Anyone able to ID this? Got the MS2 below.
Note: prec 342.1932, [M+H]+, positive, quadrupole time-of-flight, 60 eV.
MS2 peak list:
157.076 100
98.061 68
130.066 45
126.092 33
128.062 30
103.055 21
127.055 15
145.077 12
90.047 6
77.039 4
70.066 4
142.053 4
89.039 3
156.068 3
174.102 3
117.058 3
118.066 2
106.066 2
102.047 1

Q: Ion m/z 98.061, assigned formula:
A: C5H8NO+
Q: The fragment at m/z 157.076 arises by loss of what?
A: C8H15N3O2
Q: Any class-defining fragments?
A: 77.039 = phenyl; 70.066 = pyrrolinium (proline/pyrrolidine immonium)
Q: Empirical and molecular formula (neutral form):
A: C18H23N5O2
Q: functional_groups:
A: lactam; urea; benzene ring; pyrazole
Q: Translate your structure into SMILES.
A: O=C(NCCCN1CCCC1=O)NCc1ccc(-n2cccn2)cc1
Q: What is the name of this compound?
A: 3-[3-(2-oxopyrrolidin-1-yl)propyl]-1-{[4-(1H-pyrazol-1-yl)phenyl]methyl}urea
